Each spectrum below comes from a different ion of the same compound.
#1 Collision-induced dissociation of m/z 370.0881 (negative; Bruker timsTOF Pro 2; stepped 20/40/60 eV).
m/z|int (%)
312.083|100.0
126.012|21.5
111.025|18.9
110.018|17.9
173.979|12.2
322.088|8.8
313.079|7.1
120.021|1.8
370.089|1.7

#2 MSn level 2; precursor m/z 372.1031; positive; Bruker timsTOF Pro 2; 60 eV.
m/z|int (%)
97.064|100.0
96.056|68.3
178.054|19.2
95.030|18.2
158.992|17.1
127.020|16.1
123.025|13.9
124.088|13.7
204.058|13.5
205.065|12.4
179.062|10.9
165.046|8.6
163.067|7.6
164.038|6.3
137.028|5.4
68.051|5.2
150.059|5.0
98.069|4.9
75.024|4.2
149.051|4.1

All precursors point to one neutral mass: 371.0954 from 370.0881 as [M-H]-, 371.0958 from 372.1031 as [M+H]+.
Elemental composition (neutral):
C15H18FN3O5S
Formula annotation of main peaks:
from the [M+H]+ precursor, 158.992 C6H4FO2S+, 123.025 C7H4FO+, 95.030 C6H4F+
Please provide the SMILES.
Cc1cc(NS(=O)(=O)c2ccc(OCC(=O)O)c(F)c2)nn1C(C)C
What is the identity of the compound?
2-(2-fluoro-4-{[5-methyl-1-(propan-2-yl)-1H-pyrazol-3-yl]sulfamoyl}phenoxy)acetic acid
